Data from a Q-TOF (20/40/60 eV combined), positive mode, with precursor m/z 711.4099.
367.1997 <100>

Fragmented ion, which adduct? [2M+Na]+
Neutral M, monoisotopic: 344.2100
Anyone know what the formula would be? C20H28N2O3
Determine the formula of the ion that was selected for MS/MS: C40H56N4NaO6+
What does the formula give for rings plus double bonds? 8
